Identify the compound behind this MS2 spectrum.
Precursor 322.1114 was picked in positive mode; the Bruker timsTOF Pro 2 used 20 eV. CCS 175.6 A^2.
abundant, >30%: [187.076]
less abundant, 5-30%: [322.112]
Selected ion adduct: [M+H]+
What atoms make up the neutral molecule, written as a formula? C16H19NO4S
Top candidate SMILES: Cc1ccc(C)c2c(C)c(C(=O)N3CC(S(C)(=O)=O)C3)oc12
